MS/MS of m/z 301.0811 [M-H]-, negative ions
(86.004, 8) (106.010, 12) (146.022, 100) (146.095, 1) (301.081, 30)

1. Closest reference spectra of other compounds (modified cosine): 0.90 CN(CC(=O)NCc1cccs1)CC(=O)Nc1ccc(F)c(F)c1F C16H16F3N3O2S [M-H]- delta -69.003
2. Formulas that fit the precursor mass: C13H13F3N2O3 (+1.8 ppm), C9H12F2N8S (+3.3 ppm), C10H17F3N2O3S (-9.3 ppm); 52 CHNOPSFCl formulas within 10 ppm
3. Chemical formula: C13H13F3N2O3
4. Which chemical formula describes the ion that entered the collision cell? C13H12F3N2O3-
5. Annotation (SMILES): O=C(Nc1cc(F)c(F)c(F)c1)C(=O)NC1CCOCC1
6. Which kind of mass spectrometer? Bruker timsTOF Pro 2
7. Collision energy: 20/40/60 eV combined
8. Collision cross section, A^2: 168.2
